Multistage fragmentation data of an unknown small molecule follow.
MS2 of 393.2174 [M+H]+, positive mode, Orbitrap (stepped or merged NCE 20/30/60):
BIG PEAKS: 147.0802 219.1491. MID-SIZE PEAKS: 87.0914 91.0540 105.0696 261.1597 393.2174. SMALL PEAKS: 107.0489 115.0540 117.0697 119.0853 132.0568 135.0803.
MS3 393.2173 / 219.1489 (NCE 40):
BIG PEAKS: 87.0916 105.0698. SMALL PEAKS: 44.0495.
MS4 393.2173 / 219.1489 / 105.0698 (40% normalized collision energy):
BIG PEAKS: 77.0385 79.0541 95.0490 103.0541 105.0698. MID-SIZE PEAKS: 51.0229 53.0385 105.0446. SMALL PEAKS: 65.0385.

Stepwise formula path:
C24H29N2O3+, minus C11H10O2 gives C13H19N2O+, minus C5H10N2O gives C8H9+
1. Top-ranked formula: C24H28N2O3
2. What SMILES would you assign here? COc1cccc2c1C(C(=O)N1CCN(C(=O)Cc3ccccc3C)CC1)CC2
